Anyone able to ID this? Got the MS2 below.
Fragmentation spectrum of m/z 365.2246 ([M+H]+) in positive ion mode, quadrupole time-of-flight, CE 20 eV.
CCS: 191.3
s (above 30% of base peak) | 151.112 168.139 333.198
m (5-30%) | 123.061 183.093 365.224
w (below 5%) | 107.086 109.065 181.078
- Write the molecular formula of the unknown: C20H29FN2O3
- Top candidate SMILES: COCc1cc(CNC(=O)NC2CCC3(CCOCC3)CC2)ccc1F
- What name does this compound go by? 3-{[4-fluoro-3-(methoxymethyl)phenyl]methyl}-1-{3-oxaspiro[5.5]undecan-9-yl}urea
